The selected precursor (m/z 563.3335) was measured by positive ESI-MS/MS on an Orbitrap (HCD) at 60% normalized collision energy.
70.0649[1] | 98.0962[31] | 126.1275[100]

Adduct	[M+H]+
Formula	C31H42N6O4
Class	Piperazines
Name	Tandutinib
Smiles	COc1cc2c(N3CCN(C(=O)Nc4ccc(OC(C)C)cc4)CC3)ncnc2cc1OCCCN1CCCCC1
